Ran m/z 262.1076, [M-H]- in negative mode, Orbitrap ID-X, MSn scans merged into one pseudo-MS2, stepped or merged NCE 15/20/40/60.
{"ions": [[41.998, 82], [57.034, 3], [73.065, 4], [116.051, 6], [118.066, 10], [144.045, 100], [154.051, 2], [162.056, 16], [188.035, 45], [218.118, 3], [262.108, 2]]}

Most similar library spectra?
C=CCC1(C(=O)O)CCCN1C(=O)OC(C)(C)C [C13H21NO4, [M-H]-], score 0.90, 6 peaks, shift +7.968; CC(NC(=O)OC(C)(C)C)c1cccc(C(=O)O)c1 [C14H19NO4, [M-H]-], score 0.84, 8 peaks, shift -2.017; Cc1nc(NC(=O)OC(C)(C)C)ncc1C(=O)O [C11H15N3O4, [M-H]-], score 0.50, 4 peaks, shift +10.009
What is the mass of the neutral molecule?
263.1158
Formulas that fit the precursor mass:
C9H18ClN5O2 (-0.1 ppm), C7H14FN7O3 (+2.5 ppm), C14H17NO4 (-3.4 ppm); 8 CHNOPSFCl formulas within 5 ppm
Based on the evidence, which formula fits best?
C14H17NO4
Equivalents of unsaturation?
7
Anyone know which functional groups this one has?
carboxylic acid; carbamate; benzene ring
What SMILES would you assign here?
C(=O)(O)c1cccc2c1N(C(=O)OC(C)(C)C)CC2
